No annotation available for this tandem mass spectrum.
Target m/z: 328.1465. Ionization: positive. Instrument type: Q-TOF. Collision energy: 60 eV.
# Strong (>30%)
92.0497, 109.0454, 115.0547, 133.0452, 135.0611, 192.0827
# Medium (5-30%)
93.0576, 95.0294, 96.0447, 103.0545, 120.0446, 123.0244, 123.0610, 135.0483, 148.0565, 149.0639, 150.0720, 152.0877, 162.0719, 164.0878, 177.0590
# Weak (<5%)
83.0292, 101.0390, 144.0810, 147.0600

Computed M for [M+H]+: 328.1465 - 1.0073 = 327.1392
Q: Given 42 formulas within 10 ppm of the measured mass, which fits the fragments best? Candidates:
C15H19F2N3O3 -0.7 ppm, 100%
C16H23FNO3P -2.2 ppm, 100%
C17H23ClFNO2 -2.8 ppm, 100%
C18H18FN3O2 +2.8 ppm, 100%
C11H15F2N9O +7.5 ppm, 100%
Coverage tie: C18H18FN3O2 and C15H19F2N3O3. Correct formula C18H18FN3O2, mass error +2.8 ppm, RDBE 11.
With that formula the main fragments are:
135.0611 C9H8F+, loss of C9H11N3O2
133.0452 C9H6F+, loss of C9H13N3O2
115.0547 C9H7+, loss of C9H12FN3O2
109.0454 C7H6F+, loss of C11H13N3O2; fluorobenzyl
92.0497 C6H6N+, loss of C12H13FN2O2
Structural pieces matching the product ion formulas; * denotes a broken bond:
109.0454 *C(*)c1ccc(F)cc1
92.0497 *Cc1cccnc1
These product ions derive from CN1C(=O)CC(NC(=O)Cc2cccnc2)C1c1ccc(F)cc1, molecular formula C18H18FN3O2.
